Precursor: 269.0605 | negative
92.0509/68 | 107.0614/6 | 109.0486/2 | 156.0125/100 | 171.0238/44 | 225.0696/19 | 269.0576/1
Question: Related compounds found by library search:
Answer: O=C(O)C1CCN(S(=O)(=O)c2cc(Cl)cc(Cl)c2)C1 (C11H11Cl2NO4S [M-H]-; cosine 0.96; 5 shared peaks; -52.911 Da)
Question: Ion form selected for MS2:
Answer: [M-H]-
Question: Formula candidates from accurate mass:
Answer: C9H8F2N6O2 (+0.4 ppm), C11H14N2O4S (+1.3 ppm), C13H16Cl2N2 (-4.7 ppm), C13H12F2O4 (-9.6 ppm); 39 CHNOPSFCl formulas within 10 ppm
Question: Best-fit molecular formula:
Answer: C11H14N2O4S
Question: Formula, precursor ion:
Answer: C11H13N2O4S-
Question: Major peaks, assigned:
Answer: 171.0238 C6H7N2O2S-, 156.0125 C6H6NO2S-, 92.0509 C6H6N-
Question: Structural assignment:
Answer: Cc1ccc(S(=O)(=O)NC2CC(C(=O)O)C2)cn1
Question: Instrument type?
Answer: Bruker timsTOF Pro 2
Question: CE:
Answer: stepped 20/40/60 eV
Question: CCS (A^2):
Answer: 165.2
